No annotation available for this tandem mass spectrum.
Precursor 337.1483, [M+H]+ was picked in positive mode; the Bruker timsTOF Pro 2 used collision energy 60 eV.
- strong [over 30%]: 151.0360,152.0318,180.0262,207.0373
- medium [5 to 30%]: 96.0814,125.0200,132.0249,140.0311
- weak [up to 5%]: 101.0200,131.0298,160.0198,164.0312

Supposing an [M+H]+ ion, M works out to 337.1483 - 1.0073 = 336.1410 Da.
52 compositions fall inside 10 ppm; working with C16H18F2N4O2 (+3.7 ppm; RDBE 9).
Fragment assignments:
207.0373 C10H5F2N2O+, loss of C6H14N2O
164.0312 C9H4F2N+, loss of C7H15N3O2
96.0814 C6H10N+, loss of C10H9F2N3O2
Output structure NCC1(O)CCN(C(=O)c2c[nH]nc2-c2c(F)cccc2F)CC1, formula C16H18F2N4O2.
